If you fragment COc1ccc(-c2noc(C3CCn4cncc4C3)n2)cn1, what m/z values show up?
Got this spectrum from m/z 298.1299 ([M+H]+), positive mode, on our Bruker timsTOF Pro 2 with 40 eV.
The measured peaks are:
150.067 | 999 "C7H8N3O+"
121.077 | 540 "C7H9N2+"
135.043 | 371
149.071 | 114
94.065 | 95 "C6H8N+"
118.040 | 52 "C6H4N3+"
104.050 | 49 "C7H6N+"
81.045 | 40 "C4H5N2+"
107.048 | 32
77.039 | 32
148.051 | 23 "C7H6N3O+"
